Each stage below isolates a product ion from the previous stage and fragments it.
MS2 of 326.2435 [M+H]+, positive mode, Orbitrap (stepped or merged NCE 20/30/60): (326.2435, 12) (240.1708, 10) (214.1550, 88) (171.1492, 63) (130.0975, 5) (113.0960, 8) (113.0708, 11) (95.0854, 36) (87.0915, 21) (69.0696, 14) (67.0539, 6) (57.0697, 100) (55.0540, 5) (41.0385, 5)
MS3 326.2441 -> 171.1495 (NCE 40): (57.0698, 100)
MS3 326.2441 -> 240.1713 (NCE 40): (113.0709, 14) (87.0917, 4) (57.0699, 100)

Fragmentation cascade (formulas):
C17H32N3O3+ -(C8H13NO2)-> C9H19N2O+
C17H32N3O3+ -(C5H10O)-> C12H22N3O2+
{"formula": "C17H31N3O3", "smiles": "C1COC(C)(C)CC1NC(=O)N1CCN(C(=O)C(C)(C)C)CC1"}
